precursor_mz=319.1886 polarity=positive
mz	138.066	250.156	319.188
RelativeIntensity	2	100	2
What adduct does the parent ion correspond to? [M+H]+. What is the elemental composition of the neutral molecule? C15H22N6O2. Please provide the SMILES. CC(C)c1nc(C2CCCN2C(=O)CCCn2cncn2)no1. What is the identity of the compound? 1-{2-[5-(propan-2-yl)-1,2,4-oxadiazol-3-yl]pyrrolidin-1-yl}-4-(1H-1,2,4-triazol-1-yl)butan-1-one. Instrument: Bruker timsTOF Pro 2. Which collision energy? 20 eV. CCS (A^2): 175.4.
